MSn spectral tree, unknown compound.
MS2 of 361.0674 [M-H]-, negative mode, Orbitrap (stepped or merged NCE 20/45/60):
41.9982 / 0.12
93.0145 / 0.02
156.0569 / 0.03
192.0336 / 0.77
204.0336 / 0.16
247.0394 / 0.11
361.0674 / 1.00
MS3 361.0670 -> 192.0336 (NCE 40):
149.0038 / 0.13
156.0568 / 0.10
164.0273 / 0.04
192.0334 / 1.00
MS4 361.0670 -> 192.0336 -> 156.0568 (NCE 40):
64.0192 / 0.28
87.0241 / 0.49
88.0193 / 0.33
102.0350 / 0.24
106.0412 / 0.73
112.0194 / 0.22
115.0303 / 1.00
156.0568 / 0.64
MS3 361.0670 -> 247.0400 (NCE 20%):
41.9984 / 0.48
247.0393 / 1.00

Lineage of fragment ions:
C17H12ClF2N4O- -(C8H5F2NO)-> C9H7ClN3- -(ClH)-> C9H6N3-
C17H12ClF2N4O- -(C6H4F2)-> C11H8ClN4O-
{"formula": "C17H13ClF2N4O", "smiles": "O=C(NCCc1nc(-c2ccc(Cl)cc2)n[nH]1)c1cc(F)cc(F)c1"}
